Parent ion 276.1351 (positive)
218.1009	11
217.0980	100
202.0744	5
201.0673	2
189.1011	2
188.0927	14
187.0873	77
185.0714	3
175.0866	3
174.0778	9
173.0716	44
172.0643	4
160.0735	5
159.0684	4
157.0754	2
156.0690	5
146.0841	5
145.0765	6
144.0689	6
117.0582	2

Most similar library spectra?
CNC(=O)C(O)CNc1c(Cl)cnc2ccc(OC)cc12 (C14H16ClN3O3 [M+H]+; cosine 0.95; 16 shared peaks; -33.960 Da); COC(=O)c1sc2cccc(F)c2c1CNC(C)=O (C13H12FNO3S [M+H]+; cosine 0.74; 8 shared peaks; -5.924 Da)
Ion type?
[M+H]+
Write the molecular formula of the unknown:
C14H17N3O3
Annotated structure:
CNC(=O)C(O)CNc1ccnc2ccc(OC)cc12
Compound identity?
2-hydroxy-3-[(6-methoxyquinolin-4-yl)amino]-N-methylpropanamide
Which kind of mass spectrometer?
Bruker timsTOF Pro 2
Collision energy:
40 eV
CCS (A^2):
162.0
